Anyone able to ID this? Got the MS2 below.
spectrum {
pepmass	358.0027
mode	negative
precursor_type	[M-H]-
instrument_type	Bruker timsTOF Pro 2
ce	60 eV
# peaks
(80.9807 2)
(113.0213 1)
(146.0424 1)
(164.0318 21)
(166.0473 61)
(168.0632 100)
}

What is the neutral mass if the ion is [M-H]-? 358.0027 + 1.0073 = 359.0100 Da.
formula_candidates=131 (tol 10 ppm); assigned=C14H11F2NO4S2; error=+0.6 ppm; rdbe=9
The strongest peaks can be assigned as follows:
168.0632 C9H8F2N-, loss of C5H2O4S2
166.0473 C9H6F2N-, loss of C5H4O4S2
Which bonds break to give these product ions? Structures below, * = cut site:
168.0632 *N1CCCc2c(F)cc(F)cc21
166.0473 *N1CCCc2c(F)cc(F)cc21
Spectrum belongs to 5-[(5,7-difluoro-1,2,3,4-tetrahydroquinolin-1-yl)sulfonyl]thiophene-3-carboxylic acid (C14H11F2NO4S2); structure given as O=C(O)c1csc(S(=O)(=O)N2CCCc3c(F)cc(F)cc32)c1.
